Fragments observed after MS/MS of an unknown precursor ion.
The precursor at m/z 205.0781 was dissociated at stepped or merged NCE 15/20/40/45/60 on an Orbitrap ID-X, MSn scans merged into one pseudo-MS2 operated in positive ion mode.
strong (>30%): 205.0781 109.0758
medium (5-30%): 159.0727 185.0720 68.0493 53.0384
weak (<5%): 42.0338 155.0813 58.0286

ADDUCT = [M+H]+
PRECURSOR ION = C8H11F2N2O2+
FRAGMENTS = 185.0720 C8H10FN2O2+, 159.0727 C7H9F2N2+, 155.0813 C7H11N2O2+, 109.0758 C6H9N2+
NEUTRAL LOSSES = FH (hydrogen fluoride) to 185.0720; CH2O2 (formic acid (or H2O + CO)) to 159.0727
FORMULA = C8H10F2N2O2
RDBE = 4
GROUPS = carboxylic acid, pyrazole
NAME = 2-[1-(difluoromethyl)-3,5-dimethyl-1H-pyrazol-4-yl]acetic acid
SMILES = Cc1nn(C(F)F)c(C)c1CC(=O)O
